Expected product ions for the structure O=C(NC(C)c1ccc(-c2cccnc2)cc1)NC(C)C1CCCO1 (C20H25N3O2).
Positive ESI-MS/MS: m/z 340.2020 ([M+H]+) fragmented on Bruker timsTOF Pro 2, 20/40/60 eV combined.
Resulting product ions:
225.1033 999 C14H13N2O+
182.0964 660 C13H12N+
340.2034 549 C20H26N3O2+
116.1081 392 C6H14NO+
99.0817 225 C6H11O+
155.0740 221 C11H9N+
167.0739 157 C12H9N+
181.0783 86 C12H9N2+
CCS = 186.1
